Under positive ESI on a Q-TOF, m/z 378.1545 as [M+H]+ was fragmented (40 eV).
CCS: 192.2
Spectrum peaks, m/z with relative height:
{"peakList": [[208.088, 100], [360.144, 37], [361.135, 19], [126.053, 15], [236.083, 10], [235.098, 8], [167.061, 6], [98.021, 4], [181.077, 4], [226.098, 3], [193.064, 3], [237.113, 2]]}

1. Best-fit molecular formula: C18H18F3N5O
2. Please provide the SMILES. Cc1nn(-c2ccccc2)c2nc(C(=O)NC(CCN)C(F)(F)F)ccc12
